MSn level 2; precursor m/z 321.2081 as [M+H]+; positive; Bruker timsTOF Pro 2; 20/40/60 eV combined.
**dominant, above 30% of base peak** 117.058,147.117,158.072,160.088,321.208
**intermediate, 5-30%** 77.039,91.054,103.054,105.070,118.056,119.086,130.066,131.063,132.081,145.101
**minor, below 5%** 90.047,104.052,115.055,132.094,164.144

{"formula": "C20H24N4", "smiles": "c1cncc(-c2n[nH]cc2CNCCc2c(C)cc(C)cc2C)c1"}
